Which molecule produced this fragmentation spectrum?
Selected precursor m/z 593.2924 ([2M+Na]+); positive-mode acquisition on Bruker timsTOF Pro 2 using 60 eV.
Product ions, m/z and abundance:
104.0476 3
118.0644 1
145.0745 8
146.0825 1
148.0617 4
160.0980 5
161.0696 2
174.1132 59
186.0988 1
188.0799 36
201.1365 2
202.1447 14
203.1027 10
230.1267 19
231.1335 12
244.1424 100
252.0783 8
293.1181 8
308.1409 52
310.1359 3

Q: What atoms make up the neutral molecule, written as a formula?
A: C13H23N3O2S
Q: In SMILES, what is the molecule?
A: Cc1cc(C(=O)NC(C)CS(C)=O)nn1C(C)(C)C
